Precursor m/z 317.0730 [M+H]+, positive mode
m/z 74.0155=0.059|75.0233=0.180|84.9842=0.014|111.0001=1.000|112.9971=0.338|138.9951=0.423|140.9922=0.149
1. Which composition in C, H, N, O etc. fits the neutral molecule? C13H17ClN2O3S
2. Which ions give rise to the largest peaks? 138.9951 C7H4ClO+; 111.0001 C6H4Cl+; 75.0233 C6H3+
3. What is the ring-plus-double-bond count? 6
4. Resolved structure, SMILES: CS(=O)(=O)N1CCCN(C(=O)c2ccccc2Cl)CC1
5. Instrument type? Bruker timsTOF Pro 2
6. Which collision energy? 60 eV
7. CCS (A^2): 160.6
